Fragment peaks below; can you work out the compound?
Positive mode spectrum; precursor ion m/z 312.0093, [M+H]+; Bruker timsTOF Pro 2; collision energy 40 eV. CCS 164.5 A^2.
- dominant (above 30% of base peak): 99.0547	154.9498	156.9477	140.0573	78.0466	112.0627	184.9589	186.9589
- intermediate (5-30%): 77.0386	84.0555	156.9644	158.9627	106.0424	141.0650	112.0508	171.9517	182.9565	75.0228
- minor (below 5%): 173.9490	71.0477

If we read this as [M+H]+, the neutral should be 312.0093 - 1.0073 = 311.0020 Da.
Allowing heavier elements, C10H10BrN5O2 fits at +0.8 ppm (RDBE 8).
Fragments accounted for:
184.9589 C7H6BrO+, loss of C3H5N5O
156.9644 C6H6Br+, loss of C4H5N5O2
154.9498 C6H4Br+, loss of C4H7N5O2
140.0573 C4H6N5O+, loss of C6H5BrO
112.0627 C3H6N5+, loss of C7H5BrO2
78.0466 C6H6+, loss of C4H5BrN5O2
77.0386 C6H5+, loss of C4H6BrN5O2; phenyl
Parts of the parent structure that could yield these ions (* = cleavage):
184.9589 *COc1ccc(Br)cc1
156.9644 *c1ccc(Br)cc1
154.9498 *c1ccc(Br)cc1
140.0573 *CC(=O)Nc1nnn(C)n1
Final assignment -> 2-(4-bromophenoxy)-N-(2-methyl-2H-1,2,3,4-tetrazol-5-yl)acetamide, C10H10BrN5O2, Cn1nnc(NC(=O)COc2ccc(Br)cc2)n1
